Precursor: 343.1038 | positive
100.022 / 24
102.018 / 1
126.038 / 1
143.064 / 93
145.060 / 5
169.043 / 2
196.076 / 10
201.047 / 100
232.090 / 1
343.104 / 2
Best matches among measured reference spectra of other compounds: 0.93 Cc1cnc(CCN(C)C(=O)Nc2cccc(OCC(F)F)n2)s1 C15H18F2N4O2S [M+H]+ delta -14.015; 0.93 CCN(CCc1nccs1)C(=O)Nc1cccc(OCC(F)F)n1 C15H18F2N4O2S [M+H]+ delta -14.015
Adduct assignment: [M+H]+
Molecular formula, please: C14H16F2N4O2S
Structure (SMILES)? CN(CCc1nccs1)C(=O)Nc1cccc(OCC(F)F)n1
Chemical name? 1-[6-(2,2-difluoroethoxy)pyridin-2-yl]-3-methyl-3-[2-(1,3-thiazol-2-yl)ethyl]urea
MS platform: Bruker timsTOF Pro 2
Energy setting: 20 eV
Collision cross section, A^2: 175.0
